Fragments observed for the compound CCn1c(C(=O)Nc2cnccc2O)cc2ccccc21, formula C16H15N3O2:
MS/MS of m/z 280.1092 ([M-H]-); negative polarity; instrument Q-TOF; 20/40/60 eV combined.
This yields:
(109.040 3) "C5H5N2O-"|(116.050 31) "C8H6N-"|(135.020 99) "C6H3N2O2-"|(234.067 2) "C14H8N3O-"
(280.110 100) "C16H14N3O2-"
Ion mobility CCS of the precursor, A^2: 174.3
